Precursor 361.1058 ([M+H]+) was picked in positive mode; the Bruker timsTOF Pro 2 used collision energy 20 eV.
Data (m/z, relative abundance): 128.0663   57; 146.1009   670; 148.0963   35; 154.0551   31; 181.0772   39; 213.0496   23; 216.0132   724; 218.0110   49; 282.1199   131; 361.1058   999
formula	C15H21FN2O3S2
name	N-{4-fluoro-2-[2-(propan-2-yl)thiomorpholine-4-carbonyl]phenyl}methanesulfonamide
smiles	CC(C)C1CN(C(=O)c2cc(F)ccc2NS(C)(=O)=O)CCS1
